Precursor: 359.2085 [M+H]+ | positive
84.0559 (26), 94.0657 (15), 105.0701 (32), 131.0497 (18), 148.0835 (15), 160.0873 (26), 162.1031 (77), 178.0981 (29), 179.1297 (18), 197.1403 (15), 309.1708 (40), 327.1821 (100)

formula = C19H26N4O3
fragments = 327.1821 C18H23N4O2+, 309.1708 C18H21N4O+, 178.0981 C9H12N3O+, 162.1031 C9H12N3+, 105.0701 C8H9+
smiles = c1(C2CC(O)C(CNC(=O)Cc3cccc(COC)c3)C2)nncn1C
instrument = Bruker timsTOF Pro 2
collision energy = 40 eV
ccs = 177.8
